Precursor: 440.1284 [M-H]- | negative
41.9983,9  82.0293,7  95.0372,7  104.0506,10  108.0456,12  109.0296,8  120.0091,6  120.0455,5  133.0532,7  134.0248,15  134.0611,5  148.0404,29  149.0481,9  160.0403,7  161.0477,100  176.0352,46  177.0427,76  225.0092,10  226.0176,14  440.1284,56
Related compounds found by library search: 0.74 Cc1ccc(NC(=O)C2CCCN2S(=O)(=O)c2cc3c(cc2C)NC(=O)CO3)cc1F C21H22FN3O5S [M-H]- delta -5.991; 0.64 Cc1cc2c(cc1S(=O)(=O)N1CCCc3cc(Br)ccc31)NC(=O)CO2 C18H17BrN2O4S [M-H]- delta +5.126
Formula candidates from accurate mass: C22H23N3O5S (-0.4 ppm), C17H26F2NO8P (-1.7 ppm), C18H22F2N5O4P (-4.7 ppm); 116 CHNOPSFCl formulas within 5 ppm
Elemental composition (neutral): C22H23N3O5S
Assign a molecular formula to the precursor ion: C22H22N3O5S-
Motif-indicating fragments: 41.9983 = cyanate
Total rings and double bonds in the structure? 13
Elucidated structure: Cc1cc2c(cc1S(=O)(=O)N1CCCC1C(=O)N1CCc3ccccc31)OCC(=O)N2
State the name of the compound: 7-{[2-(2,3-DIHYDRO-1H-INDOLE-1-CARBONYL)PYRROLIDIN-1-YL]SULFONYL}-6-METHYL-3,4-DIHYDRO-2H-1,4-BENZOXAZIN-3-ONE
MS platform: Orbitrap ID-X, MSn scans merged into one pseudo-MS2
CE: stepped or merged NCE 20/40/45/60
